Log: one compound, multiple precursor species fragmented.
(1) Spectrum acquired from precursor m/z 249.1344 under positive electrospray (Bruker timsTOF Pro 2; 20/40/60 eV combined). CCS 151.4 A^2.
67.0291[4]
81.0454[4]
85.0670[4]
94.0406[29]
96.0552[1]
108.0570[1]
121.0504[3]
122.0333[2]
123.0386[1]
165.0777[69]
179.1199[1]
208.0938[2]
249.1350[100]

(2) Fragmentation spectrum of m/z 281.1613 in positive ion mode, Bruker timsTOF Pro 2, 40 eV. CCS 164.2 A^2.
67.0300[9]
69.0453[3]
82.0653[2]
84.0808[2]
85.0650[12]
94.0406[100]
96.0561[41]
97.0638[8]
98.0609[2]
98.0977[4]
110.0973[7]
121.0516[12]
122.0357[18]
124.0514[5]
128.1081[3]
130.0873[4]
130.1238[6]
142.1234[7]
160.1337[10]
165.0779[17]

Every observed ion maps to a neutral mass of 280.1533 from 249.1344 as [M+H-CH3OH]+, 280.1540 from 281.1613 as [M+H]+.
Provide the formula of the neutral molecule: C13H20N4O3
Top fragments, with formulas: from the [M+H-CH3OH]+ precursor, 165.0777 C7H9N4O+, 94.0406 C4H4N3+, 81.0454 C4H5N2+
Write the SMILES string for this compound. n1ccnc(N)c1C(=O)N(CCOC)C1CCOC1C
